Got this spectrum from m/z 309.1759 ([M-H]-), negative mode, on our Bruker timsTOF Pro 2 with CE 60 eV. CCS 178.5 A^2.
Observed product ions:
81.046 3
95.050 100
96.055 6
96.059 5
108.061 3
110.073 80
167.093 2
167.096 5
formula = C15H26N4OS
smiles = CCSC1CCCCC1NCC(=O)Nc1cc(C)nn1C
name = N-(1,3-dimethyl-1H-pyrazol-5-yl)-2-{[2-(ethylsulfanyl)cyclohexyl]amino}acetamide
